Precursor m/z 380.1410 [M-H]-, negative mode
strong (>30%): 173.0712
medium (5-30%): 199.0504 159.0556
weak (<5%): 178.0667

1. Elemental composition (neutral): C21H20FN3O3
2. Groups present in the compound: amide, methoxy, benzene ring, pyrimidine, aryl fluoride
3. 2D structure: COc1cc2c(cc1F)CCC2NC(=O)Cn1c(C)nc2ccccc2c1=O
4. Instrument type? Orbitrap ID-X
5. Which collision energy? NCE 30
